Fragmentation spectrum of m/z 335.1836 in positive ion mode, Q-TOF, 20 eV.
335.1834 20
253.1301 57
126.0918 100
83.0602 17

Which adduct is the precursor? [M+H]+
Molecular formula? C15H22N6O3
Which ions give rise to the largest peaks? 253.1301 C11H17N4O3+, 126.0918 C7H12NO+, 83.0602 C4H7N2+
Suggested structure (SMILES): CCN1CCOC(CNC(=O)c2nonc2C)C1c1nccn1C
